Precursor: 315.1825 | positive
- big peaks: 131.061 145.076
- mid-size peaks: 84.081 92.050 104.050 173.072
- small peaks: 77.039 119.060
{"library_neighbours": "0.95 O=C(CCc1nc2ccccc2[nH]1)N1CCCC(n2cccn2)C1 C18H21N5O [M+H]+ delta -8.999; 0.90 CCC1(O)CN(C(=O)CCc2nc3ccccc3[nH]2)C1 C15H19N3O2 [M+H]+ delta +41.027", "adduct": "[M+H]+", "candidate_formulas": "C17H22N4O2 (+3.0 ppm), C17H30OS2 (+4.5 ppm), C10H27FN6S2 (+9.4 ppm); 28 CHNOPSFCl formulas within 10 ppm", "formula": "C17H22N4O2", "fragments": "173.072 C10H9N2O+; 145.076 C9H9N2+; 131.061 C8H7N2+; 104.050 C7H6N+; 92.050 C6H6N+; 84.081 C5H10N+", "rdbe": "9", "smiles": "CNC(=O)C1CCCCN1C(=O)CCc1nc2ccccc2[nH]1", "instrument": "Bruker timsTOF Pro 2", "collision_energy": "60 eV", "ccs": "172.9"}
